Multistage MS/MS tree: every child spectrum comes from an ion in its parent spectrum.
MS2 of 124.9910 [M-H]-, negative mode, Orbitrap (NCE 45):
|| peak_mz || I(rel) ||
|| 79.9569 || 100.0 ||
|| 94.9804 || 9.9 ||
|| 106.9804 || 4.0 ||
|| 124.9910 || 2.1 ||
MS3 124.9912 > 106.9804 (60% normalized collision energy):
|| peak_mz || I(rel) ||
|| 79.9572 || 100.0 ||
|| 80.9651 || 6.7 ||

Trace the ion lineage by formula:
C2H5O4S- -(H2O)-> C2H3O3S-
Formula	C2H6O4S
Name	Isethionic acid
Smiles	O=S(=O)(O)CCO
